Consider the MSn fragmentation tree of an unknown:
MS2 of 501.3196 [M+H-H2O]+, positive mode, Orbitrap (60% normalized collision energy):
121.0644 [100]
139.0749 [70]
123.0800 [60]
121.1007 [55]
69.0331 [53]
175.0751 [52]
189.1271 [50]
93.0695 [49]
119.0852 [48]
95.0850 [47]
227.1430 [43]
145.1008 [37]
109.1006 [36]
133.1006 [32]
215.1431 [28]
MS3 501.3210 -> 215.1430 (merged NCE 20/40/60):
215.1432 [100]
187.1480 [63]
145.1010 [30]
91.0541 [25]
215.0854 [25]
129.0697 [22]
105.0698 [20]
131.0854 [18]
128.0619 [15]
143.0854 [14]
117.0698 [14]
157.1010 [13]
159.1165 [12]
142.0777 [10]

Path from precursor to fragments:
C30H45O6+ -(C15H26O5)-> C15H19O+
{"formula": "C30H46O7", "class": "Prenol lipids", "smiles": "C(C)(CC(=O)CC(C)C(=O)O)C1CC(O)C2(C)C3=C(C(=O)CC12C)C1(C)CCC(O)C(C)(C)C1CC3O", "name": "Ganoderic Acid C2"}
